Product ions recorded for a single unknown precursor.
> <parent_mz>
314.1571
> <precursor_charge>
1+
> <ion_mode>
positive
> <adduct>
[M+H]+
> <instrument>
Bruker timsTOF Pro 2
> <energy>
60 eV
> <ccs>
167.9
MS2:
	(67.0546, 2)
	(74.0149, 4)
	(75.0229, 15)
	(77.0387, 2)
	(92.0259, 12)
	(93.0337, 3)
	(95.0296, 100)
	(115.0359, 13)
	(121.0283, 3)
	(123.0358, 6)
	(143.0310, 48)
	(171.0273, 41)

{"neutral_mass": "313.1489", "precursor_ion": "C16H22F2NO3+", "formula": "C16H21F2NO3", "smiles": "COC1(C)CCCN(C(=O)c2cccc(OC(F)F)c2)CC1"}
